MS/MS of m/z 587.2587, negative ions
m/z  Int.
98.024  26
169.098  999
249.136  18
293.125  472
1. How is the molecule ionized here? [2M-H]-
2. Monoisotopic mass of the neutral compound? 294.1328
3. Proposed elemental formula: C13H18N4O4
4. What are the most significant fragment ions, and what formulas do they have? 293.125 C13H17N4O4-, 169.098 C8H13N2O2-
5. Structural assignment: CC(C)N1CC(C(=O)Nc2ccn(CC(=O)O)n2)CC1=O
6. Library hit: 2-{3-[5-oxo-1-(propan-2-yl)pyrrolidine-3-amido]-1H-pyrazol-1-yl}acetic acid
7. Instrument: Bruker timsTOF Pro 2
8. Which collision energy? 40 eV
9. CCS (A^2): 238.3
